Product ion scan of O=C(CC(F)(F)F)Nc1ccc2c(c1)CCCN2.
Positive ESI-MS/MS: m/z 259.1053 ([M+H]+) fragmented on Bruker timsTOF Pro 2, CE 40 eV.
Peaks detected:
121.076 (999), 231.074 (420), 111.005 (151), 122.060 (137), 94.065 (111), 148.100 (40), 133.077 (38), 132.081 (31), 218.066 (29), 107.061 (21), 77.039 (20)
Ion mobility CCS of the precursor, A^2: 162.3
